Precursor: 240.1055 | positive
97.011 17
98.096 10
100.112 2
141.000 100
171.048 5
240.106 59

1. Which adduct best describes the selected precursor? [M+H]+
2. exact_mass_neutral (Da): 239.0980
3. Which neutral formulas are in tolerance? C10H11F2N5 (-0.1 ppm), C12H17NO2S (+0.9 ppm), C7H18ClN5S (+4.5 ppm), C7H12F3N5O (-4.9 ppm); 5 CHNOPSFCl formulas within 5 ppm
4. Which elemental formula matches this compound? C12H17NO2S
5. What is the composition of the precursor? C12H18NO2S+
6. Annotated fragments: 141.000 C6H5O2S+, 98.096 C6H12N+, 97.011 C5H5S+
7. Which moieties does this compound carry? carboxylic acid; tertiary amine; piperidine; thiophene
8. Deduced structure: CC1CCCN(Cc2ccc(C(=O)O)s2)C1
9. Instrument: Orbitrap ID-X
10. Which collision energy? NCE 20
